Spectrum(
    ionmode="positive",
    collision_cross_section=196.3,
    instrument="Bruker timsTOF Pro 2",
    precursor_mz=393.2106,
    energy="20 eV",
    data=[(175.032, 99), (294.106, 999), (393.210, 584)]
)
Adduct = [M+H]+
Candidate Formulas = C15H24N10O3 (+0.1 ppm), C20H26F2N4O2 (+2.4 ppm), C17H30ClF5N2 (+4.0 ppm); 77 CHNOPSFCl formulas within 10 ppm
Formula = C20H26F2N4O2
Fragments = 294.106 C14H14F2N3O2+; 175.032 C6H5F2N2O2+
Name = 5-(difluoromethoxy)-1-methyl-N-[2-(4-methylpiperidin-1-yl)-2-phenylethyl]-1H-pyrazole-3-carboxamide
Smiles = CC1CCN(C(CNC(=O)c2cc(OC(F)F)n(C)n2)c2ccccc2)CC1
